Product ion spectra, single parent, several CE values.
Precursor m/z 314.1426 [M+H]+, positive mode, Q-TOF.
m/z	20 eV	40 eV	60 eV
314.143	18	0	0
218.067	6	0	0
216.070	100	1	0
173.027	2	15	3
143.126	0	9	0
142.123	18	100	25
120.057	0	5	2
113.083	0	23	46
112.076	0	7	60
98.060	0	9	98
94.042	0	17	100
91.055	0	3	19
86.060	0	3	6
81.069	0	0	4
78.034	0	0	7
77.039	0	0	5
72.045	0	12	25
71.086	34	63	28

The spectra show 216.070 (C9H14NO3S+) as the strongest signal at low energy, with 94.042 (C6H6O+) taking its place at high energy.
{"fragments": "216.070 C9H14NO3S+; 173.027 C7H9O3S+; 142.123 C8H16NO+; 113.083 C6H11NO+; 112.076 C6H10NO+; 98.060 C5H8NO+; 94.042 C6H6O+; 91.055 C7H7+", "formula": "C15H23NO4S", "smiles": "CCC(C)(C)C(=O)NCCOc1ccc(S(C)(=O)=O)cc1"}
